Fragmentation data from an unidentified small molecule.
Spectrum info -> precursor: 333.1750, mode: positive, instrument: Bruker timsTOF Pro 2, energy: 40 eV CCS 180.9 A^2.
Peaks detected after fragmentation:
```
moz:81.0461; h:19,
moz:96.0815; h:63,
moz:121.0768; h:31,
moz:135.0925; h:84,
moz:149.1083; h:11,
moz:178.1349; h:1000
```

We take [M+H]+, so the intact neutral weighs 333.1750 - 1.0073 = 332.1677 Da.
Accurate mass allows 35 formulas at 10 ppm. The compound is C17H24N4OS (+1.9 ppm, 8 rings plus double bonds).
My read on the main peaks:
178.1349 C10H16N3+, loss of C7H9NOS
135.0925 C8H11N2+, loss of C9H14N2OS
121.0768 C7H9N2+, loss of C10H16N2OS
96.0815 C6H10N+, loss of C11H15N3OS
Assigned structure CC(C(=O)NCCc1cccs1)N1CCCC(c2ccn[nH]2)C1; molecular formula C17H24N4OS.
